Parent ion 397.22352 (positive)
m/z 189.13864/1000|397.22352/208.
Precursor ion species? [M+H]+
Provide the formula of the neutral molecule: C22H28N4O3
Fragment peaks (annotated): 189.13864 C12H17N2+
Canonical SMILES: CC(C(=O)N1CCN(C(=O)c2ccco2)CC1)N1CC(N)C(c2ccccc2)C1
Instrument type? Orbitrap ID-X
Which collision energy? 20% (normalized)
